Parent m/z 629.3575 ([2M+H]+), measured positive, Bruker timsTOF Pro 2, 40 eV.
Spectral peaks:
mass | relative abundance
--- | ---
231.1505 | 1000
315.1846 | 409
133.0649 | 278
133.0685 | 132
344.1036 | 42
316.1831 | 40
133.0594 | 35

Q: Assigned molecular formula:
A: C17H22N4O2
Q: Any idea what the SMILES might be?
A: C1CN(C(=O)c2cc(C)cc(C)c2)CCN1Cc1nc(C)no1
